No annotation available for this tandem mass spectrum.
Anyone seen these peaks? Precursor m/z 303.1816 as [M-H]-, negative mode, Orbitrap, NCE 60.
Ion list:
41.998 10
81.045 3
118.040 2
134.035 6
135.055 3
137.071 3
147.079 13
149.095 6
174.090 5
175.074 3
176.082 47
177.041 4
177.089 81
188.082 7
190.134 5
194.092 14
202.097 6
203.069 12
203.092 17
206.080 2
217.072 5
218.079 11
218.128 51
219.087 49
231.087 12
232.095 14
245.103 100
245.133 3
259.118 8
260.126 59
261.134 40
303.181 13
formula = C16H24N4O2
smiles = C(C)Cn1c(=O)c2[nH]c(C3CCCC3)nc2n(CCC)c1=O
name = 1,3-dipropyl-8-cyclopentylxanthine [dpcpx]
